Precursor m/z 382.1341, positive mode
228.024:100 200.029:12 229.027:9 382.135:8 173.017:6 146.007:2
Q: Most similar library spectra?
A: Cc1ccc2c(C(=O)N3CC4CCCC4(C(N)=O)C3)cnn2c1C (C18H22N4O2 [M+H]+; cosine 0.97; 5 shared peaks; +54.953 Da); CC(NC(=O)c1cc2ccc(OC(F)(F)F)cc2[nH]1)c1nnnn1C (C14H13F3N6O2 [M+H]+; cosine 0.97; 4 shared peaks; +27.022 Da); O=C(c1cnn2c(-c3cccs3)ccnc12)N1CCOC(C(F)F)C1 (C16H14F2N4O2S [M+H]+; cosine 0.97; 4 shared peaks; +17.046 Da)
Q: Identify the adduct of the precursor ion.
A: [M+H]+
Q: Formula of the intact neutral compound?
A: C19H19N5O2S
Q: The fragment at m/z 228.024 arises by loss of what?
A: C8H14N2O
Q: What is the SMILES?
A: O=C(c1cnn2c(-c3cccs3)ccnc12)N1CCN(C(=O)C2CC2)CC1
Q: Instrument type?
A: Bruker timsTOF Pro 2
Q: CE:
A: stepped 20/40/60 eV
Q: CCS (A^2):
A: 189.6
